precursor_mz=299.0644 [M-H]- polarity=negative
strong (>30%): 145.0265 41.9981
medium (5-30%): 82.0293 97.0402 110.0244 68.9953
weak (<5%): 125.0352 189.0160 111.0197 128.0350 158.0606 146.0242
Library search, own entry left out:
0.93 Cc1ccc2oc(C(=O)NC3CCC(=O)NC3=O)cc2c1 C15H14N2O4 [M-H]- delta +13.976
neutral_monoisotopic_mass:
300.0722
Anyone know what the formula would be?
C13H11F3N2O3
Can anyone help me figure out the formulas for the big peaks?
145.0265 C7H4F3-, 125.0352 C5H5N2O2-, 111.0197 C4H3N2O2-, 110.0244 C5H4NO2-, 97.0402 C4H5N2O-, 82.0293 C4H4NO-, 68.9953 CF3-, 41.9981 CNO-
SMILES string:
O=C1CCC(NC(=O)c2ccccc2C(F)(F)F)C(=O)N1
Instrument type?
Orbitrap ID-X
Energy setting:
60% (normalized)
